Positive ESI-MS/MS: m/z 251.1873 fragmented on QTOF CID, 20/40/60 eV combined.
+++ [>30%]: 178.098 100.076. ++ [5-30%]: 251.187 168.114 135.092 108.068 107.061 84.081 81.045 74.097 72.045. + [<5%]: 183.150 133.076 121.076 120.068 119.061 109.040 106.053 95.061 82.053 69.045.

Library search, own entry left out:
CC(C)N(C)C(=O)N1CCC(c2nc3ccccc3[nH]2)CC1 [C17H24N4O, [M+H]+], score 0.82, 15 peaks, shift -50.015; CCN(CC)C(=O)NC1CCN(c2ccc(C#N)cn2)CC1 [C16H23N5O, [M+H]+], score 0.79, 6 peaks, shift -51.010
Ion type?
[M+H]+
Which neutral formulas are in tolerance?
C10H23FN4O2 (-1.9 ppm), C13H22N4O (+2.6 ppm), C11H27N2O2P (-4.0 ppm), C12H26O5 (+8.0 ppm); 5 CHNOPSFCl formulas within 10 ppm
Identify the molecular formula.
C13H22N4O
Identify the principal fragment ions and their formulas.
178.098 C9H12N3O+; 135.092 C8H11N2+; 108.068 C6H8N2+; 107.061 C6H7N2+; 100.076 C5H10NO+; 84.081 C5H10N+; 81.045 C4H5N2+; 72.045 C3H6NO+
Detected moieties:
urea; piperidine; imidazole
Structure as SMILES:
CCN(CC)C(=O)N1CCCCC1c1ncc[nH]1
